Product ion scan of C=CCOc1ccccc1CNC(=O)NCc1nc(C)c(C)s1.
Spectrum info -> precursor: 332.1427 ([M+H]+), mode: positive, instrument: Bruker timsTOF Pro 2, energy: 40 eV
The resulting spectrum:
| m/z | rel. int. | ion |
|---|---|---|
| 86.019 | 5 |  |
| 91.055 | 20 | C7H7+ |
| 107.050 | 3 | C7H7O+ |
| 119.086 | 3 | C9H11+ |
| 126.038 | 100 | C6H8NS+ |
| 147.081 | 5 | C10H11O+ |
| 169.044 | 3 | C7H9N2OS+ |
Ion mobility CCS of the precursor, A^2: 177.9
